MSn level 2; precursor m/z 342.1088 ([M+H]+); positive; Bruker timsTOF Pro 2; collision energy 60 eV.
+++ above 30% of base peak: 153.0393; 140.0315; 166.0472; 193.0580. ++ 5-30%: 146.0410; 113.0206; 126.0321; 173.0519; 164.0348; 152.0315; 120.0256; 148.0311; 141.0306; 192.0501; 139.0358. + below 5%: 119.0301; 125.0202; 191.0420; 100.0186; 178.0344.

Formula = C15H17F2N3O2S
Name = 3-({[1-(2,4-difluorophenyl)-1H-pyrazol-3-yl]methyl}(methyl)amino)-1lambda6-thiolane-1,1-dione
Smiles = CN(Cc1ccn(-c2ccc(F)cc2F)n1)C1CCS(=O)(=O)C1
